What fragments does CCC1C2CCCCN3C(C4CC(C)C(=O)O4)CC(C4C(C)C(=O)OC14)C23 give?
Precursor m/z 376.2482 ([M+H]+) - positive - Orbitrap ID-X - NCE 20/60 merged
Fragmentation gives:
55.0177|3 <C3H3O+>
70.0649|3 <C4H8N+>
84.0805|8 <C5H10N+>
125.0594|2 <C7H9O2+>
302.2114|18 <C19H28NO2+>
376.2478|100 <C22H34NO4+>
